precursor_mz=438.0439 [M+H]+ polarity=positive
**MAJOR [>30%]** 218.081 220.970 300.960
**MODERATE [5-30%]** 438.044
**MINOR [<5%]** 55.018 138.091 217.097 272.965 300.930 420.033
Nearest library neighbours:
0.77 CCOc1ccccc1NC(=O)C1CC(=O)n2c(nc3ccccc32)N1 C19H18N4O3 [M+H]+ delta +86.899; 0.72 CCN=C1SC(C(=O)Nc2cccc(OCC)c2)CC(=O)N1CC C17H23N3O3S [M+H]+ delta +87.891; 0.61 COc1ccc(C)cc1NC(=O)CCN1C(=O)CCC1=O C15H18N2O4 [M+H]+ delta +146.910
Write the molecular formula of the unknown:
C19H17Cl2N3O3S
Deduce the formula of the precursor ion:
C19H18Cl2N3O3S+
Assign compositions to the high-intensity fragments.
300.960 C11H7Cl2N2O2S+; 220.970 C7H7Cl2N2S+; 218.081 C12H12NO3+
Functional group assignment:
amide; aniline nitrogen; thioether; benzene ring; aryl chloride
Enter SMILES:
c1cc(NC2=NC(=O)CC(C(=O)Nc3ccc(OCC)cc3)S2)cc(Cl)c1Cl
Instrument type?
Orbitrap ID-X
Energy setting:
NCE 20%
